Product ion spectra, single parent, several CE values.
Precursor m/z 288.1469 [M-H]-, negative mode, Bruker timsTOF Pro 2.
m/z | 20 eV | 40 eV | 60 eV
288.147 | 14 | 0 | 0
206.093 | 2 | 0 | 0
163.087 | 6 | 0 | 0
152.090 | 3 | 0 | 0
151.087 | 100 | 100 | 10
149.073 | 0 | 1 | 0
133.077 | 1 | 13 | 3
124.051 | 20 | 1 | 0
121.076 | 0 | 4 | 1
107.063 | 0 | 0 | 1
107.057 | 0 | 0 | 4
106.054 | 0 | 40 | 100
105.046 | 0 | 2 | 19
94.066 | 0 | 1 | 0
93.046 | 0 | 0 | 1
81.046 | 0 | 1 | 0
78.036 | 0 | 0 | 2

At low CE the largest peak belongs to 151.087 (C8H11N2O-); by high CE, 106.054 (C6H6N2-) is largest.
{"fragments": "151.087 C8H11N2O-; 133.077 C8H9N2-; 124.051 C5H6N3O-; 106.054 C6H6N2-; 105.046 C6H5N2-", "formula": "C14H19N5O2", "smiles": "Cn1nccc1C(=O)NCC1CCCOC1c1cn[nH]c1", "name": "1-methyl-N-{[(2R,3S)-2-(1H-pyrazol-4-yl)oxan-3-yl]methyl}-1H-pyrazole-5-carboxamide"}
